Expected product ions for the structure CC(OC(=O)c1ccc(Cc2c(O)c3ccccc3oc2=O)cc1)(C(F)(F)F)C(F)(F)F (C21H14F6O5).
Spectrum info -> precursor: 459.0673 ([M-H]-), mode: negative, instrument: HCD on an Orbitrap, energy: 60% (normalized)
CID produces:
(68.996, 23)|(93.034, 6)|(111.006, 100)|(174.032, 10)|(179.086, 6)|(181.009, 4)|(195.081, 10)|(206.073, 11)|(207.081, 36)|(221.060, 10)|(223.076, 19)|(249.055, 14)|(250.063, 21)|(251.071, 10)|(267.065, 18)|(295.060, 41)
